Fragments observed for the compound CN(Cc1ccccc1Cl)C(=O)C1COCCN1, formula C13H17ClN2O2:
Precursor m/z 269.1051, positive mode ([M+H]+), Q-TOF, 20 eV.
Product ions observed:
86.061 71 C4H8NO+
125.016 21 C7H6Cl+
156.058 100 C8H11ClN+
210.068 2 C11H13ClNO+
269.106 13 C13H18ClN2O2+
